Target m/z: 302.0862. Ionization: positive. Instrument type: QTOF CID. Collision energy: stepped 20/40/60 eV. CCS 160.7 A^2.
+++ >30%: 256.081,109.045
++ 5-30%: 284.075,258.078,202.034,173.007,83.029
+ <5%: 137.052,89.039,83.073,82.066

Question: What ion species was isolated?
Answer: [M+H]+
Question: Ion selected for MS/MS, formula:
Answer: C13H17FNO4S+
Question: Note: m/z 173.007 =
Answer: C7H6FO2S+
Question: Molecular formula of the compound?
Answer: C13H16FNO4S
Question: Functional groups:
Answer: carboxylic acid, sulfonamide, benzene ring, piperidine, aryl fluoride
Question: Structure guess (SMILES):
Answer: Cc1cc(F)cc(S(=O)(=O)N2CCCC(C(=O)O)C2)c1
Question: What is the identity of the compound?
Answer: (3R)-1-(3-fluoro-5-methylbenzenesulfonyl)piperidine-3-carboxylic acid
